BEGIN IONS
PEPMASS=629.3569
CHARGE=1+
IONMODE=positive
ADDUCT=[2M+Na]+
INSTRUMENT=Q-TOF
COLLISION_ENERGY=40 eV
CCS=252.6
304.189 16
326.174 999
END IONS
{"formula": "C18H25NO3"}
